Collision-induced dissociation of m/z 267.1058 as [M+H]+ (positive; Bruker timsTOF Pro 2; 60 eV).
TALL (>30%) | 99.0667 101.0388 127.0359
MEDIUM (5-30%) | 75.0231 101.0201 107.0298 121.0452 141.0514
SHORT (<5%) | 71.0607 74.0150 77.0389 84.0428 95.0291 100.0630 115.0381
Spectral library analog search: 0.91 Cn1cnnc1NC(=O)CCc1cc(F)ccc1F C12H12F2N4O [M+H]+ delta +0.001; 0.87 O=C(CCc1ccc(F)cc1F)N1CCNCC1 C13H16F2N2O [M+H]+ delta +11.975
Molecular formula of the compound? C12H12F2N4O
Which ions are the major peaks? 127.0359 C7H5F2+, 121.0452 C8H6F+, 101.0388 C8H5+, 99.0667 C3H7N4+, 75.0231 C6H3+
Inferred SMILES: Cn1cnnc1NC(=O)CCc1ccc(F)cc1F
